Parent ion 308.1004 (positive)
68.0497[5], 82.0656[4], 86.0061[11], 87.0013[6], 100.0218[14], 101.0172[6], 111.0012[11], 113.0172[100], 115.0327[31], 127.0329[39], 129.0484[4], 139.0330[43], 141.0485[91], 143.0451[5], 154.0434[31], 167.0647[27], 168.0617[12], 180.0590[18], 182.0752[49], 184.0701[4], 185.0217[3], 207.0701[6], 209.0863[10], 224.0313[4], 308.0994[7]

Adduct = [M+H]+
Neutral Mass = 307.0925
Formula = C13H17N5S2
Fragments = 182.0752 C8H12N3S+, 167.0647 C8H11N2S+, 154.0434 C6H8N3S+, 141.0485 C6H9N2S+, 139.0330 C6H7N2S+, 127.0329 C5H7N2S+, 115.0327 C4H7N2S+, 113.0172 C4H5N2S+
Smiles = c1csc(N2CCCN(c3nc(C4CC4)ns3)CC2)n1
Instrument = Bruker timsTOF Pro 2
Collision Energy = 40 eV
Ccs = 160.6
